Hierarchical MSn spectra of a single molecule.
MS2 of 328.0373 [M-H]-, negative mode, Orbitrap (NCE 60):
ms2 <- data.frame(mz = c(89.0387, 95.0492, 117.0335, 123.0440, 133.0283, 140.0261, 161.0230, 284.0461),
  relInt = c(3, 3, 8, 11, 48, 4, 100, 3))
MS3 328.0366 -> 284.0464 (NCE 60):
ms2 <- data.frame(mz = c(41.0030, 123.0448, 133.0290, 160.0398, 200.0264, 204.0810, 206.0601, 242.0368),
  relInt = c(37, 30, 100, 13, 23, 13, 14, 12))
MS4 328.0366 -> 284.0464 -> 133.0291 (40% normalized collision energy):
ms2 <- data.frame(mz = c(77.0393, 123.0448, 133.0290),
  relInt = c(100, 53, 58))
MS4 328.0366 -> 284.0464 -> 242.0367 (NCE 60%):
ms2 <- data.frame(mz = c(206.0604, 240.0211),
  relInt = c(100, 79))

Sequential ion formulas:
C17H11ClNO4- -(CO2)-> C16H11ClNO2- -(C8H6ClN)-> C8H5O2-
C17H11ClNO4- -(CO2)-> C16H11ClNO2- -(C2H2O)-> C14H9ClNO-
MolecularFormula: C17H12ClNO4. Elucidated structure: Cc1ccc(Cl)cc1NC(=O)c1cc2ccc(O)cc2oc1=O.
